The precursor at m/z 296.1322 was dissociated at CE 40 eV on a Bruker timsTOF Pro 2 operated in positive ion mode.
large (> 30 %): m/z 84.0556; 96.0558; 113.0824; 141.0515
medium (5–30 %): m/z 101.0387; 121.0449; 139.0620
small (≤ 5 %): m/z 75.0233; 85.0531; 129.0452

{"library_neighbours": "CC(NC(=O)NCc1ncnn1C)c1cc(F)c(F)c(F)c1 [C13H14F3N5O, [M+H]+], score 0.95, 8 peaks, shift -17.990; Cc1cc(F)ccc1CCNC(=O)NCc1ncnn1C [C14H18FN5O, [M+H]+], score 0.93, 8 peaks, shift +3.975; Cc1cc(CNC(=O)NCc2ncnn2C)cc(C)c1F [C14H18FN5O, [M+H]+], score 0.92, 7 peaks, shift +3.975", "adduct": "[M+H]+", "formula": "C13H15F2N5O", "smiles": "CC(NC(=O)NCc1ncnn1C)c1ccc(F)cc1F"}
